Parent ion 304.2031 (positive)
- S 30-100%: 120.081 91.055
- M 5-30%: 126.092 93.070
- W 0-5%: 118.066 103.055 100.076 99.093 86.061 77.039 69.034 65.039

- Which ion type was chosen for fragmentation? [M+H]+
- Computed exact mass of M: 303.1947
- Predicted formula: C17H25N3O2
- Which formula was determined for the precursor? C17H26N3O2+
- Major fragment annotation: 126.092 C7H12NO+; 120.081 C8H10N+; 93.070 C7H9+; 91.055 C7H7+; 86.061 C4H8NO+
- SMILES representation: Cc1ccccc1NCCC(=O)N1CCN(C)C(=O)C1(C)C
- What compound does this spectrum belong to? 1,3,3-trimethyl-4-{3-[(2-methylphenyl)amino]propanoyl}piperazin-2-one
- MS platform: Bruker timsTOF Pro 2
- Energy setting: 60 eV
